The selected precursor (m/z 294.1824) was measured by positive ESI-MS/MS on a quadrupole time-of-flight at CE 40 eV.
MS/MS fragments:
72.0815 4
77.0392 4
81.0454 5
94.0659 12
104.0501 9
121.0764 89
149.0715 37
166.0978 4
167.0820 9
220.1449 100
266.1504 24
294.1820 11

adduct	[M+H]+
neutral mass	293.1739
precursor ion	C15H24N3O3+
fragments	266.1504 C13H20N3O3+, 220.1449 C12H18N3O+, 149.0715 C8H9N2O+, 121.0764 C7H9N2+, 104.0501 C7H6N+, 94.0659 C6H8N+, 81.0454 C4H5N2+, 72.0815 C4H10N+
neutral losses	C2H4 (ethylene) to 266.1504
diagnostic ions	72.0815 = valine immonium
formula	C15H23N3O3
rdbe	6
groups	ester; amide; imidazole
smiles	CCOC(=O)C(NC(=O)C1CCn2cncc2C1)C(C)C
